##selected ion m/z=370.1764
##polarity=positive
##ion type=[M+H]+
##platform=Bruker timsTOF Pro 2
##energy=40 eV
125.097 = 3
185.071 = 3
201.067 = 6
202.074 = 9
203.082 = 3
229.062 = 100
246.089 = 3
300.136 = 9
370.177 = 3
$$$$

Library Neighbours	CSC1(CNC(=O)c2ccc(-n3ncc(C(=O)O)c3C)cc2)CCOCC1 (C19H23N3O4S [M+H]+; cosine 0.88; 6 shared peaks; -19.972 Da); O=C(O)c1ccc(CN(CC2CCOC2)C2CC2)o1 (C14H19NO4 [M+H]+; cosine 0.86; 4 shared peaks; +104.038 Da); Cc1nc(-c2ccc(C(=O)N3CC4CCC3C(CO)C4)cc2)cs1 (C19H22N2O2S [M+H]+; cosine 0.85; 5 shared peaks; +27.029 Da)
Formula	C20H23N3O4
Fragments	300.136 C16H18N3O3+, 229.062 C12H9N2O3+, 202.074 C11H10N2O2+, 201.067 C11H9N2O2+, 185.071 C11H9N2O+, 125.097 C8H13O+
Smiles	Cc1c(C(=O)O)cnn1-c1ccc(C(=O)NC2C3CCOC3C2(C)C)cc1
